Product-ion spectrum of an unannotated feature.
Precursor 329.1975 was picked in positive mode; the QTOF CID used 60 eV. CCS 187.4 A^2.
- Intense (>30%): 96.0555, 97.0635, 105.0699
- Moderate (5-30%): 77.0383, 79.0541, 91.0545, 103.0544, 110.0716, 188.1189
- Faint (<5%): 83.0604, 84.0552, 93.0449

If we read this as [M+H]+, the neutral should be 329.1975 - 1.0073 = 328.1902 Da.
30 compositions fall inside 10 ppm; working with C18H24N4O2 (+0.9 ppm; RDBE 9).
With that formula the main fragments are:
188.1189 C11H14N3+, loss of C7H11NO2
110.0716 C5H8N3+, loss of C13H17NO2
105.0699 C8H9+, loss of C10H16N4O2
103.0544 C8H7+, loss of C10H18N4O2
97.0635 C6H9O+, loss of C12H16N4O
96.0555 C4H6N3+, loss of C14H19NO2
91.0545 C7H7+, loss of C11H18N4O2; benzyl/tropylium
79.0541 C6H7+, loss of C12H18N4O2
77.0383 C6H5+, loss of C12H20N4O2; phenyl
Product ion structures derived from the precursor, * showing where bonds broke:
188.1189 *Nc1cc(CCc2ccccc2)n[nH]1
110.0716 *CCc1cc(N*)[nH]n1
105.0699 *CCc1ccccc1
103.0544 *CCc1ccccc1
The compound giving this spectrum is 2,2-dimethyl-N-({[3-(2-phenylethyl)-1H-pyrazol-5-yl]carbamoyl}methyl)propanamide, C18H24N4O2, SMILES N(CC(=O)Nc1cc(CCc2ccccc2)n[nH]1)C(=O)C(C)(C)C.
